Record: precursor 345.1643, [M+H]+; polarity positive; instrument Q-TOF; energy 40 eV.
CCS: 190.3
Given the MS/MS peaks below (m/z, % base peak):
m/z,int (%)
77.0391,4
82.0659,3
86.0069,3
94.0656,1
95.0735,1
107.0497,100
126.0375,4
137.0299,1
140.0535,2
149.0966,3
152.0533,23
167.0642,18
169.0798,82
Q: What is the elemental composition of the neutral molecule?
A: C19H24N2O2S
Q: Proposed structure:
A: CC(C)Oc1ccc(CC(=O)N2CCC(c3nccs3)CC2)cc1
